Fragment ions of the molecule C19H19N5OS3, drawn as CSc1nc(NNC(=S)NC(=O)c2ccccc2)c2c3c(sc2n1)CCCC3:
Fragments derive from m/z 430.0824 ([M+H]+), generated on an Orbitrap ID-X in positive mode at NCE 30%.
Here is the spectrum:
strong (>30%): 251.055 309.029 [C12H13N4S3+]
medium (5-30%): 250.047 [C11H12N3S2+] 267.073 [C11H15N4S2+]
weak (<5%): 105.034 [C7H5O+] 413.055 [C19H17N4OS3+] 430.079
